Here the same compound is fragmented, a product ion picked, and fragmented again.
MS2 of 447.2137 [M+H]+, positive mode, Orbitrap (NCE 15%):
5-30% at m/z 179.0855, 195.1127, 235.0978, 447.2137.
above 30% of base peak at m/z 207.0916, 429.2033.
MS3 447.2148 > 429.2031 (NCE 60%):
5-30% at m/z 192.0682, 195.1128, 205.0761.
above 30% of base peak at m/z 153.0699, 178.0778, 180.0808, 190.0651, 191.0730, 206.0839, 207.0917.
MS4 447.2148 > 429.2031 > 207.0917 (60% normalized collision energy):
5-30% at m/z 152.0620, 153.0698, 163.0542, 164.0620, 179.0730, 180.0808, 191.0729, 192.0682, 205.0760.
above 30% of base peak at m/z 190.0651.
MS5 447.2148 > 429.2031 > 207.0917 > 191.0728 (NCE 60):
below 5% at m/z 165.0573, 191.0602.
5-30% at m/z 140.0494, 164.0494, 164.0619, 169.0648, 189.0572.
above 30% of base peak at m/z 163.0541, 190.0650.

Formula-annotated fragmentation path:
C24H27N6O3+ -(H2O)-> C24H25N6O2+ -(C10H14N4O2)-> C14H11N2+ -(H2N)-> C14H9N+
- What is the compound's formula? C24H26N6O3
- Give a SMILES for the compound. CC(C)(O)c1nc(CCC)n(Cc2ccc(-c3ccccc3-c3nn[nH]n3)cc2)c1C(=O)O
- Record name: Olmesartan
